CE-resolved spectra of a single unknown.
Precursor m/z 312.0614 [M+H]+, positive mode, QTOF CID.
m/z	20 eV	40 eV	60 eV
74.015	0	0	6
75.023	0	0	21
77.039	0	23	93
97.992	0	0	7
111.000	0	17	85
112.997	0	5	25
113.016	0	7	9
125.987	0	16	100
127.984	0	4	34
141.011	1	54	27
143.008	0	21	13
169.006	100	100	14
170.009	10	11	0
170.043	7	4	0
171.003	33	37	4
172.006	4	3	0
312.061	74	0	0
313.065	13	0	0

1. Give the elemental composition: C12H13ClF3NO3
2. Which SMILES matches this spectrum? COc1cc(C(=O)N(C)CC(O)C(F)(F)F)ccc1Cl
